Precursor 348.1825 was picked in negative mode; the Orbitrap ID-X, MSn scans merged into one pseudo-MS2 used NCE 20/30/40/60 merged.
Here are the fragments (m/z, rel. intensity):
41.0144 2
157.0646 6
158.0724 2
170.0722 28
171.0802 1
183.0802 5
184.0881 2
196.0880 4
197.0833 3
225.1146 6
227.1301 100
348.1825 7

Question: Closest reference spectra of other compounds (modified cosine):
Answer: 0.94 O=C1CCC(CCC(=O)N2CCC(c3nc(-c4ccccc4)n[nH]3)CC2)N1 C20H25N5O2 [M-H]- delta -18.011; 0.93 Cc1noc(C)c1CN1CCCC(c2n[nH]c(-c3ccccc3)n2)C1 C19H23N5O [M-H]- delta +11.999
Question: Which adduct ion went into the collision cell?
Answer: [M-H]-
Question: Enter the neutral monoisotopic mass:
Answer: 349.1903
Question: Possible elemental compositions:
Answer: C16H28FNO6 (-0.8 ppm), C20H23N5O (-1.4 ppm), C19H27NO5 (+2.4 ppm), C14H28ClF4N3 (-2.9 ppm), C14H28ClN5O3 (+4.9 ppm); 14 CHNOPSFCl formulas within 5 ppm
Question: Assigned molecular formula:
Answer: C20H23N5O
Question: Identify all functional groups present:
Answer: amide; benzene ring; piperidine
Question: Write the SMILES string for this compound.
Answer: Cc1cc(C(=O)N2CCC(c3nc(-c4ccccc4)n[nH]3)CC2)c(C)[nH]1
